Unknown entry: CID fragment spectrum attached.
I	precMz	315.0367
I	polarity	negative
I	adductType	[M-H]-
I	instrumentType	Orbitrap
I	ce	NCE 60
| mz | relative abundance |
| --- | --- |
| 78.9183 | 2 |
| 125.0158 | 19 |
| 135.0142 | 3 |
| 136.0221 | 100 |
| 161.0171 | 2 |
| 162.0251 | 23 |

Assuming [M-H]-, subtracting the adduct gives 315.0367 + 1.0073 = 316.0440 Da for the neutral.
Entry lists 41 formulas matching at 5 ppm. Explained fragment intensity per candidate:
C8H15Cl2FN6S -0.1 ppm, 99%
C11H10F2N4O3S -0.6 ppm, 99%
C10H12ClF3N2O4 +0.7 ppm, 99%
C16H13ClN2OS +0.8 ppm, 99%
C8H8F4N4O5 +2.8 ppm, 99%
No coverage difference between C16H13ClN2OS and C8H8F4N4O5 was observed; formula = C16H13ClN2OS (+0.8 ppm, RDBE 11).
Assign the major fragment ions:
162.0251 C8H6N2S-, loss of C8H6ClO
136.0221 C7H6NS-, loss of C9H6ClNO
135.0142 C7H5NS-, loss of C9H7ClNO
125.0158 C7H6Cl-, loss of C9H6N2OS
Substructure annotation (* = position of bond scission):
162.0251 *Nc1sc2c(c1C#N)CCC2
136.0221 *Nc1sc2c(c1*)CCC2
135.0142 *Nc1sc2c(c1*)CCC2
125.0158 *Cc1ccc(Cl)cc1
Candidate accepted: N#Cc1c(NC(=O)Cc2ccc(Cl)cc2)sc2c1CCC2, C16H13ClN2OS.
